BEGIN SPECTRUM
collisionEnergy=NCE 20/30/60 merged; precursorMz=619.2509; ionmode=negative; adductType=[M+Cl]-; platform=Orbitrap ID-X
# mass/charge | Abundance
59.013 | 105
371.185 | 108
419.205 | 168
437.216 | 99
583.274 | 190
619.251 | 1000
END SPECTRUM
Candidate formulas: C33H48Cl2F2S (-1.2 ppm), C29H44O12 (-3.0 ppm), C19H41N10O9P (+3.3 ppm), C25H41ClN8O6 (-3.9 ppm), C21H48Cl2F2N8S2 (+4.5 ppm); 220 CHNOPSFCl formulas within 5 ppm
Deduce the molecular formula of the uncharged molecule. C29H44O12
Class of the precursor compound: Steroid lactones
Natural-product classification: Terpenoids / Steroids
Functional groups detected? lactone, alcohol, glycoside, steroid-type tetracycle
Compound: ouabain
What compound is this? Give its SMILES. CC1OC(OC2CC(O)C3(CO)C4C(O)CC5(C)C(C6=CC(=O)OC6)CCC5(O)C4CCC3(O)C2)C(O)C(O)C1O
